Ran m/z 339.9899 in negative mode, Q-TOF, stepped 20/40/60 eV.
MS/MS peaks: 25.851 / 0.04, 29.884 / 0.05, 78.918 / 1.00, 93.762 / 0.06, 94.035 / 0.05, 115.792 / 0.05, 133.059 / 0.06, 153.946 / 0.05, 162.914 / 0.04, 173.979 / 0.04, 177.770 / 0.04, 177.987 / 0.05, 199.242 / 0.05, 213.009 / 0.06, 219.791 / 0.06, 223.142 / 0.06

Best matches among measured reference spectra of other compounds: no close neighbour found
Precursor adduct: [M-H]-
Formula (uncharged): C13H10BrF2N3O
Fragment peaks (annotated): 78.918 Br-
Which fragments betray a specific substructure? 78.918 = bromide
Functional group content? amide; benzene ring; aryl bromide
Identify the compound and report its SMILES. c1c(C(=O)NC2CC(F)(F)C2)cc2nccnc2c1Br
